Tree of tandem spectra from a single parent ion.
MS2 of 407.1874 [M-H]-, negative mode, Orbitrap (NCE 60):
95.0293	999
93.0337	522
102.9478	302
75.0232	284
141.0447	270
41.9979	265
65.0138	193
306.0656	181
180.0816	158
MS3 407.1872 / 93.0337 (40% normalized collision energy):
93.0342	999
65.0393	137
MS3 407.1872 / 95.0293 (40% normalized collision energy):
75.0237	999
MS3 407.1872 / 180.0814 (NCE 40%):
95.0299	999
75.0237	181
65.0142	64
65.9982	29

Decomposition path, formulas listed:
C23H24FN4O2-, minus C17H19FN4O gives C6H5O-
C23H24FN4O2-, minus C17H20N4O2 gives C6H4F-
Neutral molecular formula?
C23H25FN4O2
Output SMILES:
CCCN(CCC)C(=O)c1cnn(-c2ccccc2)c1NC(=O)c1cccc(F)c1
